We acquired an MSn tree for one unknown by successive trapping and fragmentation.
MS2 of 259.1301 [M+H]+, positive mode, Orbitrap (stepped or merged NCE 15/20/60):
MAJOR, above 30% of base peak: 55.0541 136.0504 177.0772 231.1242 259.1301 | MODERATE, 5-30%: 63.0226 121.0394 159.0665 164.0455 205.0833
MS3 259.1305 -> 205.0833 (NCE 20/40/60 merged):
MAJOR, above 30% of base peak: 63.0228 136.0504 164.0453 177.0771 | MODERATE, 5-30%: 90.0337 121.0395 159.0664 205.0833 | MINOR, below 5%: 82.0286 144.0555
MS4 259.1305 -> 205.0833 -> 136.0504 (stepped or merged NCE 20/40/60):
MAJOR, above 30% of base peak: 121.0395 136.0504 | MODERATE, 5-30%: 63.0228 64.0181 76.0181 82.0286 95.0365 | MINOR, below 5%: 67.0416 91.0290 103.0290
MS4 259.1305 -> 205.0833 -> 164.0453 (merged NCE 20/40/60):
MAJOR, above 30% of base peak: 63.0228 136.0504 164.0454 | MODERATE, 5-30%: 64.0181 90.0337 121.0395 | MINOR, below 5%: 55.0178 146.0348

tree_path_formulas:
C12H15N6O+ -(C4H6)-> C8H9N6O+ -(C3H5)-> C5H4N6O+
- Formula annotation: C12H14N6O
- Suggested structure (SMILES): CN(C(=O)c1ccc(-c2nn[nH]n2)cn1)C1CCC1
